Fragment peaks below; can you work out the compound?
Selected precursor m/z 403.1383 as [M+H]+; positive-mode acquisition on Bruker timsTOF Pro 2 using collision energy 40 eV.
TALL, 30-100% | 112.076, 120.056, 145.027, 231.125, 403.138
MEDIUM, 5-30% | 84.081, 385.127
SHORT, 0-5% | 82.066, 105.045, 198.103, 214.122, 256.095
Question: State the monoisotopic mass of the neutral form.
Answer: 402.1304
Question: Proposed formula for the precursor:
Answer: C20H18F3N4O2+
Question: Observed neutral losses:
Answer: H2O (water) to 385.127
Question: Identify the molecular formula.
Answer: C20H17F3N4O2
Question: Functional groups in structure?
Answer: amide, benzene ring, pyridine, piperidine, aryl fluoride
Question: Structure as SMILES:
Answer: O=C(Cc1cc(F)c(F)cc1F)N1CCC(c2nc(-c3ccccn3)no2)CC1
